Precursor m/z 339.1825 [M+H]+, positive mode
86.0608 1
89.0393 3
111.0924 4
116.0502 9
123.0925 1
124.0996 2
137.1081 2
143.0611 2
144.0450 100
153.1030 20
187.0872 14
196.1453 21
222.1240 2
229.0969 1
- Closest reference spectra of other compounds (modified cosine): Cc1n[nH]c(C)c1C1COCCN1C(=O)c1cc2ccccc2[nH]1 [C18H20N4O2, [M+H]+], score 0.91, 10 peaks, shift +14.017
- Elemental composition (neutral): C19H22N4O2
- What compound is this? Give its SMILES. Cc1nn(C)c(C)c1C1COCCN1C(=O)c1cc2ccccc2[nH]1
- Give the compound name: 2-[3-(1,3,5-trimethyl-1H-pyrazol-4-yl)morpholine-4-carbonyl]-1H-indole
- Instrument: Bruker timsTOF Pro 2
- Energy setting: 40 eV
- Collision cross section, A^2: 186.8
